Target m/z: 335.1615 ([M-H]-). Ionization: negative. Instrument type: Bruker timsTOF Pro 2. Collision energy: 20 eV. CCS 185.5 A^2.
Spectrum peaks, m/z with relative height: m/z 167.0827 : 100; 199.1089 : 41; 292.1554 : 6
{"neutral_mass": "336.1685", "fragments": "199.1089 C9H15N2O3-; 167.0827 C8H11N2O2-", "formula": "C17H24N2O5", "smiles": "C1N(C(=O)NCc2ccc(O)c(OC)c2)CC(C)C1(C)C(=O)OC"}
